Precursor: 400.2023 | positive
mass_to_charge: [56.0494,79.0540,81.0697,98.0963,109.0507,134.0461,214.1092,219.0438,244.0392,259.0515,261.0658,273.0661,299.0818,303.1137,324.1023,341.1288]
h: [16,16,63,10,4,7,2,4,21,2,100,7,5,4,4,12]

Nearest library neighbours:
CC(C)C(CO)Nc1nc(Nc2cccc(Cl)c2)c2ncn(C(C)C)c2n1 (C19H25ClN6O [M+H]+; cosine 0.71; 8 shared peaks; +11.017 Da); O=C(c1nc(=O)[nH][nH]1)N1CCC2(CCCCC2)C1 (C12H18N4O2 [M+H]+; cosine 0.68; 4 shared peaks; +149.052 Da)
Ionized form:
[M+H]+
Which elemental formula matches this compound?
C20H26ClN7
Which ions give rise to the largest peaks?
341.1288 C17H18ClN6+; 273.0661 C12H10ClN6+; 261.0658 C11H10ClN6+; 244.0392 C11H7ClN5+; 98.0963 C6H12N+; 81.0697 C6H9+; 79.0540 C6H7+; 56.0494 C3H6N+
Unsaturation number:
11
Top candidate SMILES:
n1cn(C(C)C)c2nc(NC3CCCCC3N)nc(Nc3cccc(Cl)c3)c12
Instrument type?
Orbitrap ID-X
Which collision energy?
NCE 60
